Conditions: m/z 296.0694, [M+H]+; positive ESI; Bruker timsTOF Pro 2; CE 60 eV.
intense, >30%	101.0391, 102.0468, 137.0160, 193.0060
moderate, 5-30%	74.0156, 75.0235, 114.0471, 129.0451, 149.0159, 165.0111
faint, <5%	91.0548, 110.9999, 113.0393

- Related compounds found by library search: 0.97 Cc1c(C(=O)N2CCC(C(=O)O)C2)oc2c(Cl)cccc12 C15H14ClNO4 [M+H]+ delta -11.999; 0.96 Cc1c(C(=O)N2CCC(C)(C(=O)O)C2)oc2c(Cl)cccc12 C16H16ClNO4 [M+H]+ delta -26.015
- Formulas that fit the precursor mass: C15H10ClN5 (-1.2 ppm), C14H14ClNO4 (+3.3 ppm), C15H9N3O4 (+9.5 ppm); 51 CHNOPSFCl formulas within 10 ppm
- From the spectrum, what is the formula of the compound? C14H14ClNO4
- Annotate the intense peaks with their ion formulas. 137.0160 C8H6Cl+, 102.0468 C8H6+, 101.0391 C8H5+
- Hydrogen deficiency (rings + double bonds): 8
- Elucidated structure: Cc1c(C(=O)NC(C)(C)C(=O)O)oc2c(Cl)cccc12
